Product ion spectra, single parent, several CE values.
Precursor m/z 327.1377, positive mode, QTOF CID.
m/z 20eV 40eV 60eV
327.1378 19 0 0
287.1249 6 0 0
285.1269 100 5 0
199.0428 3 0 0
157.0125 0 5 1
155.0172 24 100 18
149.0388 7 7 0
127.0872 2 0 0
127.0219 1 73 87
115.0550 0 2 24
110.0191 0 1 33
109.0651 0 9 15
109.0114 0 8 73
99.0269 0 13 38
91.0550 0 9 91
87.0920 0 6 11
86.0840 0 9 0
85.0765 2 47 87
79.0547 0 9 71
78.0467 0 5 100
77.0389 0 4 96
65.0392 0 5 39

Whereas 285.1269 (C13H21N2O3S+) is the most intense fragment under gentle conditions, 78.0467 (C6H6+) prevails under harsh ones.
1. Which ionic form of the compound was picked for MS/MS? [M+H]+
2. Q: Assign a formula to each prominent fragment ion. 285.1269 C13H21N2O3S+; 155.0172 C7H7O2S+; 127.0219 C6H7OS+; 115.0550 C9H7+; 110.0191 C6H6S+; 109.0651 C7H9O+; 109.0114 C6H5S+; 91.0550 C7H7+
3. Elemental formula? C15H22N2O4S
4. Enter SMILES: CCOc1ccc(C)cc1S(=O)(=O)N1CCN(C(C)=O)CC1
